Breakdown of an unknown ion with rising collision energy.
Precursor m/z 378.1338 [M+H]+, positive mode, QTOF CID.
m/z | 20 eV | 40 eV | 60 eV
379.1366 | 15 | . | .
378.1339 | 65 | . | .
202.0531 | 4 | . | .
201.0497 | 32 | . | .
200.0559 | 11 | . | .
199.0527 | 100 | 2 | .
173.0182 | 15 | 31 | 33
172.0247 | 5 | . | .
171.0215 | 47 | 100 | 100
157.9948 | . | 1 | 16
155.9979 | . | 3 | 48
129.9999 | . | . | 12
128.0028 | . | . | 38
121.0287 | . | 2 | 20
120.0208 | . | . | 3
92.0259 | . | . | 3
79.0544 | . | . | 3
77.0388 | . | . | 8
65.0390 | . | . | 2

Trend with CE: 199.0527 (C10H12ClO2+) dominant early, 171.0215 (C8H8ClO2+) dominant late.
{"fragments": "199.0527 C10H12ClO2+, 171.0215 C8H8ClO2+, 121.0287 C7H5O2+", "formula": "C17H20ClN5O3", "smiles": "CCOc1c(Cl)cc(CNc2cc(COC)nc3ncnn23)cc1OC"}
